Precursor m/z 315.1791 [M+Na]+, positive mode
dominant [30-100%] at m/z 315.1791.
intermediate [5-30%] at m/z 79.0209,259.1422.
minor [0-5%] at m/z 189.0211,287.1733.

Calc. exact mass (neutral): 292.1899. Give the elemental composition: C15H24N4O2. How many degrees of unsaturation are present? 6. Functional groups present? amide. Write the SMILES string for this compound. CC(Cn1cc(C2CC2)nn1)NC(=O)C1(C)CCCOC1. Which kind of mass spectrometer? Orbitrap ID-X. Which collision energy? stepped or merged NCE 20/45/60.
